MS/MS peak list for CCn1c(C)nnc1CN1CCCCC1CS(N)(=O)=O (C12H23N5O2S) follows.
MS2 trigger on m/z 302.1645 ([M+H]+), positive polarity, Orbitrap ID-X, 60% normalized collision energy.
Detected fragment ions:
44.049	10	C2H6N+
46.995	7	CH3S+
55.054	6	C4H7+
62.018	18	C2H6S+
68.049	6	C4H6N+
70.065	14	C4H8N+
79.054	12	C6H7+
81.069	48	C6H9+
82.065	14	C5H8N+
83.073	33	C5H9N+
84.055	21	C3H6N3+
84.080	64	C5H10N+
96.080	24	C6H10N+
98.096	46	C6H12N+
110.096	21	C7H12N+
111.104	7	C7H13N+
112.087	37	C5H10N3+
162.058	15	C6H12NO2S+
191.085	100	C7H15N2O2S+
